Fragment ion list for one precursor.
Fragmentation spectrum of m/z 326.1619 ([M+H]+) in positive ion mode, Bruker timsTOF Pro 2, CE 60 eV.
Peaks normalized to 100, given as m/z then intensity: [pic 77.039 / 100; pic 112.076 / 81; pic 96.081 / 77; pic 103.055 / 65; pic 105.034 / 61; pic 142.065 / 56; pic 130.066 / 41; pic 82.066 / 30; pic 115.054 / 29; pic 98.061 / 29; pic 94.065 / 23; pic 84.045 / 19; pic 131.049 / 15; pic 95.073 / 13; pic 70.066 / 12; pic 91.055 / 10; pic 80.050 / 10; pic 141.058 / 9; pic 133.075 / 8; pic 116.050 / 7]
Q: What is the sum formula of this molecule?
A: C17H19N5O2
Q: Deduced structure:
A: OC1(Cn2ccnn2)CCN(Cc2cc(-c3ccccc3)on2)C1
